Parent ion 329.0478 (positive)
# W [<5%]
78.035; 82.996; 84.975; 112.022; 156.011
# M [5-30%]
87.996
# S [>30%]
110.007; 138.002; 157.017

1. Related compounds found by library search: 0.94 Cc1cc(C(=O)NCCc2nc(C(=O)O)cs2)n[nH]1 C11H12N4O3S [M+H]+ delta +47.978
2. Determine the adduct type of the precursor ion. [M+H]+
3. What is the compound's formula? C12H13ClN4O3S
4. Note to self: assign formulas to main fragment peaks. 157.017 C6H6ClN2O+, 138.002 C6H4NOS+, 110.007 C5H4NS+
5. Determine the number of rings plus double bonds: 8
6. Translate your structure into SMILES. Cc1c(Cl)c(C(=O)NCCc2nc(C(=O)O)cs2)nn1C
7. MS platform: Bruker timsTOF Pro 2
8. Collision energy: 60 eV
9. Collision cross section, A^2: 171.9
